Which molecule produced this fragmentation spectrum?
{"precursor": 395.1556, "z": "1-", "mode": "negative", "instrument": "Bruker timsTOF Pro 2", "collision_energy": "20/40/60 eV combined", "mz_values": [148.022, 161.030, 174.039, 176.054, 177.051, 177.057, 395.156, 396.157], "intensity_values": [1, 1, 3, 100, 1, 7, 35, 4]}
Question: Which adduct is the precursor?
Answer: [M-H]-
Question: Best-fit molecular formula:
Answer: C21H24N4O2S
Question: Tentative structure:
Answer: c1cc(N2CCOCC2)ncc1CNC(=O)c1sc2nc(C)cc(C)c2c1C
